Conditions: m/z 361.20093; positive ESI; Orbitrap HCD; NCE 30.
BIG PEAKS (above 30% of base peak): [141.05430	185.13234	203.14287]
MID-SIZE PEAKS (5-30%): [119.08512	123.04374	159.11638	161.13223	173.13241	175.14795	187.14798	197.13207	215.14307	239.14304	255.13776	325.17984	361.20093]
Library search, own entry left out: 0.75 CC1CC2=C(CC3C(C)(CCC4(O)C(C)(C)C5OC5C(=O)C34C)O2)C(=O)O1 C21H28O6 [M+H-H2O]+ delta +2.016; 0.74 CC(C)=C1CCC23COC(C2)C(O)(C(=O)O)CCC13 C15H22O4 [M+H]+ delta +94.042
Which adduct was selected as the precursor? [M+H]+
Possible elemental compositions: C21H28O5 (-0.1 ppm), C12H30F2N6S2 (-1.4 ppm), C16H29ClN4O3 (+2.3 ppm), C16H31F3O3S (-2.6 ppm); 25 CHNOPSFCl formulas within 5 ppm
Formula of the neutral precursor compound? C21H28O5
In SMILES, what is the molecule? O=C1C2OC2C(C)(C)C2CCC3(C)OC4=C(CC3C12C)C(=O)CC(C)O4
